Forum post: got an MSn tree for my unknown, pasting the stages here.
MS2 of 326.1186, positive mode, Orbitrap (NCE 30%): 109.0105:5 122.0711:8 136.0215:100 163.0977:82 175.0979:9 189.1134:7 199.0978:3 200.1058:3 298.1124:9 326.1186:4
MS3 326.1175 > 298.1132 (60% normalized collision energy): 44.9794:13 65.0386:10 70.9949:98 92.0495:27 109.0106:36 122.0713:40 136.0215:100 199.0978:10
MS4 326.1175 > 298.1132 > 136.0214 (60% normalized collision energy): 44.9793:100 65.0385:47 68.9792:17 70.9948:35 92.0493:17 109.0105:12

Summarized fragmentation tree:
C15H16N7S+ -(N2)-> C15H16N5S+
By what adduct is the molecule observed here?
[M+H]+
Neutral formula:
C15H15N7S
Structure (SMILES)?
Cc1cc(NCc2cn(-c3cccs3)nn2)n2nc(C)cc2n1
